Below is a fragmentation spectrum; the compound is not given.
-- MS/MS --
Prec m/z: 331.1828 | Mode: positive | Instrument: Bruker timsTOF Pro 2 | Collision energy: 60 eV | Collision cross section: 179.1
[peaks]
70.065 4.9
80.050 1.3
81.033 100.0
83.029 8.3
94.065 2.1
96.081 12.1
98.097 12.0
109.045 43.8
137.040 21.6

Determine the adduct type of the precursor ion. [M+H]+
Chemical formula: C19H23FN2O2
Can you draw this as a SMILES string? Cc1cc(C(=O)N(Cc2ccco2)C2CCN(C)CC2)ccc1F
